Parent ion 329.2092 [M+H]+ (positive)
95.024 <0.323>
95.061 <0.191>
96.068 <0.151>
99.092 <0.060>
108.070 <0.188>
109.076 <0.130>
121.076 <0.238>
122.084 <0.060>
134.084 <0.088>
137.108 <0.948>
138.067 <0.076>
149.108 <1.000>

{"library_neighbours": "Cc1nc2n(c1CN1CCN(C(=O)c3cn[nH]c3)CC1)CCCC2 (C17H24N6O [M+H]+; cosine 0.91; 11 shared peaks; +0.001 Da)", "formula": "C17H24N6O", "fragments": "149.108 C9H13N2+; 137.108 C8H13N2+; 121.076 C7H9N2+; 109.076 C6H9N2+; 108.070 C6H8N2+; 96.068 C5H8N2+; 95.061 C5H7N2+; 95.024 C4H3N2O+", "groups": "amide, tertiary amine, piperazine, imidazole, pyrazole", "smiles": "Cc1nc2n(c1CN1CCN(C(=O)c3cc[nH]n3)CC1)CCCC2", "instrument": "Bruker timsTOF Pro 2", "collision_energy": "60 eV", "ccs": "185.4"}
